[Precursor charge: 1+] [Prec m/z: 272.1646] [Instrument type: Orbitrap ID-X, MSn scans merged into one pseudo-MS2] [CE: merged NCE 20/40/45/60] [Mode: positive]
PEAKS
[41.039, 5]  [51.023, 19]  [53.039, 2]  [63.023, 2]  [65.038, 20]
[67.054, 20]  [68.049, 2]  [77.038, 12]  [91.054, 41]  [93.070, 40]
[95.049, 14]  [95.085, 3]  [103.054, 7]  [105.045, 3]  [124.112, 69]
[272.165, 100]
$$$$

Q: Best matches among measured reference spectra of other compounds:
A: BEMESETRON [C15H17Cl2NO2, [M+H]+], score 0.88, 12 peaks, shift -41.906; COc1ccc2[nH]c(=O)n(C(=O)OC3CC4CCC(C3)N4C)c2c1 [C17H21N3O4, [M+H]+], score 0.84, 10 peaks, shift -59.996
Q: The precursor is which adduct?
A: [M+H]+
Q: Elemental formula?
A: C17H21NO2
Q: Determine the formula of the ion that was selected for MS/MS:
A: C17H22NO2+
Q: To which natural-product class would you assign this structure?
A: Alkaloids; Ornithine alkaloids; Tropane alkaloids
Q: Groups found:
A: ester, tertiary amine, benzene ring, piperidine, pyrrolidine
Q: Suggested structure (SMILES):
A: C=C(C(=O)OC1CC2CCC(C1)N2C)c1ccccc1
Q: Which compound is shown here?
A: Atropamine (Apoatropin)
